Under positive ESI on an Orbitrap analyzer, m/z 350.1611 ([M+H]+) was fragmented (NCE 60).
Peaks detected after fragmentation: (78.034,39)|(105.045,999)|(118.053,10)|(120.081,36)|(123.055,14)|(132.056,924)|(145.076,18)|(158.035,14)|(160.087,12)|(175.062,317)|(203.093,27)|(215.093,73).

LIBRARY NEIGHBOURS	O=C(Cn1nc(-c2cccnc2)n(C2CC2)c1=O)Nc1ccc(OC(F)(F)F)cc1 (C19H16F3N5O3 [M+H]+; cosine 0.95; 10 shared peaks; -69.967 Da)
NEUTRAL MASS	349.1539
FORMULA	C19H19N5O2
PRECURSOR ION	C19H20N5O2+
GROUPS	amide; benzene ring; pyridine
SMILES	Cc1ccccc1NC(=O)Cn1nc(-c2cccnc2)n(C2CC2)c1=O
